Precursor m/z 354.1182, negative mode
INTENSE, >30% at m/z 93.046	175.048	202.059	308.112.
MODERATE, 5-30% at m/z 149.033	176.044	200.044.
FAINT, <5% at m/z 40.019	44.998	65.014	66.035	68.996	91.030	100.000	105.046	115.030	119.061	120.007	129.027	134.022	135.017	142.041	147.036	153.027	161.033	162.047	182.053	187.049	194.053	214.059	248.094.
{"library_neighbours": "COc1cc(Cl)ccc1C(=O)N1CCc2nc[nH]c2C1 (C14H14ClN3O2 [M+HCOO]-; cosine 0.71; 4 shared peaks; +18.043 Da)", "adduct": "[M+HCOO]-", "neutral_mass": "309.1201", "candidate_formulas": "C16H20FNO2S (+0.4 ppm), C14H14F3N5 (-0.4 ppm), C11H21ClFN5S (+3.2 ppm); 14 CHNOPSFCl formulas within 5 ppm", "formula": "C14H14F3N5", "fragments": "308.112 C14H13F3N5-, 202.059 C8H7F3N3-, 175.048 C7H6F3N2-", "smiles": "Cc1nc(NC2CN(c3ccccn3)C2)cc(C(F)(F)F)n1", "instrument": "Orbitrap ID-X, MSn scans merged into one pseudo-MS2", "collision_energy": "stepped or merged NCE 15/20/40/60"}
